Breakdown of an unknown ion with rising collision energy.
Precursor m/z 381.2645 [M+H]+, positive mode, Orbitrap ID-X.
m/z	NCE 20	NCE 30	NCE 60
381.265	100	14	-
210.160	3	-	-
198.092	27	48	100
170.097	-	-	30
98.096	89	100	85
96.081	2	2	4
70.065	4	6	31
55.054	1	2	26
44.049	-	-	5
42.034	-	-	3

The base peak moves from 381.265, C23H33N4O+, at the lowest energy to 198.092, C13H12NO+, at the highest.
1. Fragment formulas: 198.092 C13H12NO+; 170.097 C12H12N+; 98.096 C6H12N+; 70.065 C4H8N+; 55.054 C4H7+
2. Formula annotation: C23H32N4O
3. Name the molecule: 1-[1-METHYL-4-(4-METHYLPHENYL)-1H-PYRROLE-2-CARBONYL]-4-(1-METHYLPIPERIDIN-4-YL)PIPERAZINE
4. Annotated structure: Cc1ccc(-c2cc(C(=O)N3CCN(C4CCN(C)CC4)CC3)n(C)c2)cc1
